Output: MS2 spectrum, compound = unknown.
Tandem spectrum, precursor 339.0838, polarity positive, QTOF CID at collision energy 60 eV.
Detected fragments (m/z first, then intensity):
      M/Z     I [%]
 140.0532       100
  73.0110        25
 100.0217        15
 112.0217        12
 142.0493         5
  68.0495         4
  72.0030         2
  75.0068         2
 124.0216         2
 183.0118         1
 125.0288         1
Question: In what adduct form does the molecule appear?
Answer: [M+H]+
Question: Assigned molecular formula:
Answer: C15H18N2O3S2
Question: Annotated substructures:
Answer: amide; benzene ring; thiazole
Question: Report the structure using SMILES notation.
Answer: Cc1csc(C(C)(C)NC(=O)c2cccc(S(C)(=O)=O)c2)n1
